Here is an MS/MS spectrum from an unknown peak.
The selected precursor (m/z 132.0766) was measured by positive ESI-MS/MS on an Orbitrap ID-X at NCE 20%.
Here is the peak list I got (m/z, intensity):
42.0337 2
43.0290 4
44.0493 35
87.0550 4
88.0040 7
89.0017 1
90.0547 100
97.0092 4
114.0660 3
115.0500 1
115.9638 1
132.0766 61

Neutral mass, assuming [M+H]+: 132.0766 - 1.0073 = 131.0693 Da.
Result: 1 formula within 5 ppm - C4H9N3O2, -1.2 ppm, RDBE 2.
Working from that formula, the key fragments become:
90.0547 C3H8NO2+, loss of CH2N2
87.0550 C3H7N2O+, loss of CH3NO
44.0493 C2H6N+, loss of C2H4N2O2
43.0290 CH3N2+, loss of C3H7NO2
Putative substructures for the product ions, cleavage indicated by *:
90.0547 *N(C)CC(=O)O
The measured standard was creatine (C4H9N3O2), SMILES O=C(O)CN(C)C(=N)N.
Compound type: Amino acids, peptides, and analogues
